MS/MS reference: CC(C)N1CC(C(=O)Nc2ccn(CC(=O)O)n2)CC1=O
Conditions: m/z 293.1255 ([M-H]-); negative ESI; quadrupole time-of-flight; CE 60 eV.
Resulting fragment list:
m/z:
70.0288 98.0239 124.0770 127.0509
relative abundance:
5 100 3 7
Collision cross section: 169.5
